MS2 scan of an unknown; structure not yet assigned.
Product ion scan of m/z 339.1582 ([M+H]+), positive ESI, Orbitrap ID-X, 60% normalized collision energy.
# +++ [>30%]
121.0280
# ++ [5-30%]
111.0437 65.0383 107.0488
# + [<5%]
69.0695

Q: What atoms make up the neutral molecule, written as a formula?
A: C21H22O4
Q: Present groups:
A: ketone, phenol, methoxy, benzene ring
Q: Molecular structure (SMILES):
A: C=C(C)C(C)c1cc(C=CC(=O)c2ccc(O)cc2)c(OC)cc1O
Q: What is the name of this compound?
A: Licochalcone E
Q: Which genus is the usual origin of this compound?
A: Glycyrrhiza
